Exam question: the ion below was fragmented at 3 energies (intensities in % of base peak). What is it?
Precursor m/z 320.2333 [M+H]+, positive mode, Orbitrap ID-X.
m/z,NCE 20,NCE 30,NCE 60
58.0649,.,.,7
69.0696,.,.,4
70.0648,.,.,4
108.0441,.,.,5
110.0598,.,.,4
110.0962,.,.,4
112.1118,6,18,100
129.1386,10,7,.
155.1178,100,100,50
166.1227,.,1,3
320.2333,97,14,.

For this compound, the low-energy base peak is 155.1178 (C8H15N2O+) and the high-energy base peak is 112.1118 (C7H14N+).
Predicted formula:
C18H29N3O2
Structural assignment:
CCCCOc1ccc(NC(=O)NCC2CCN(C)CC2)cc1
